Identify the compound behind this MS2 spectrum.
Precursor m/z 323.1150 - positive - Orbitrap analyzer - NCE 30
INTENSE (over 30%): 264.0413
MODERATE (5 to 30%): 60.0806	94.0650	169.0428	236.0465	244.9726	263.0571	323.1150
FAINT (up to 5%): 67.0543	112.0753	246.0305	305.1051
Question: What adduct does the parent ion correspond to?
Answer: [M+H]+
Question: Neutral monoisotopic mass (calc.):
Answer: 322.1075
Question: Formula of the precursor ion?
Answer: C12H18F3N4OS+
Question: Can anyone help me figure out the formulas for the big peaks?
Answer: 264.0413 C9H9F3N3OS+; 263.0571 C9H10F3N4S+; 236.0465 C8H9F3N3S+; 94.0650 C6H8N+; 60.0806 C3H10N+
Question: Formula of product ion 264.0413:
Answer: C9H9F3N3OS+
Question: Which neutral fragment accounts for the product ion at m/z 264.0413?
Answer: C3H9N
Question: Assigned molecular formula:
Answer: C12H17F3N4OS
Question: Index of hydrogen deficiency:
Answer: 5
Question: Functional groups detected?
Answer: amide, aniline nitrogen, piperidine, trifluoromethyl
Question: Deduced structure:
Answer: CCCNC(=O)C1CCCN(c2nc(C(F)(F)F)ns2)C1
